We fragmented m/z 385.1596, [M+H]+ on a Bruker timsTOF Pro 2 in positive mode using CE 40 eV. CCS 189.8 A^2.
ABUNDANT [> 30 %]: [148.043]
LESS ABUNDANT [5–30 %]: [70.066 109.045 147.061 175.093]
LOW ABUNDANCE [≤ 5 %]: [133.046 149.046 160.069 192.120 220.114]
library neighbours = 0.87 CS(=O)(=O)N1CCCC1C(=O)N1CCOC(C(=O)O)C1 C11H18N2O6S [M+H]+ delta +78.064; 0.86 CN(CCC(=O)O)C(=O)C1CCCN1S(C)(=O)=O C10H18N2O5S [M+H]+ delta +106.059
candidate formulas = C18H25FN2O4S (+1.1 ppm), C21H24F4S (-3.0 ppm), C20H26ClFO4 (+5.1 ppm); 111 CHNOPSFCl formulas within 10 ppm
formula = C18H25FN2O4S
fragments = 220.114 C13H15FNO+, 175.093 C12H12F+, 148.043 C5H10NO2S+, 147.061 C10H8F+, 109.045 C7H6F+, 70.066 C4H8N+
smiles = CS(=O)(=O)N1CCCC1C(=O)N1CCC(O)(Cc2cccc(F)c2)CC1
name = 4-[(3-fluorophenyl)methyl]-1-(1-methanesulfonylpyrrolidine-2-carbonyl)piperidin-4-ol
